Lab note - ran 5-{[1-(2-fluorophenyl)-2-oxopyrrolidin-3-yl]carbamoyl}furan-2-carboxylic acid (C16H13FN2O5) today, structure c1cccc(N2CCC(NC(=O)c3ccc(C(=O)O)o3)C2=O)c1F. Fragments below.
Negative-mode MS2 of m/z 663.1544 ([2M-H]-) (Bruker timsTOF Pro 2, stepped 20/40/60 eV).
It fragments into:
287.084	100
331.074	80
219.057	27
163.067	9
120.045	6
259.089	2
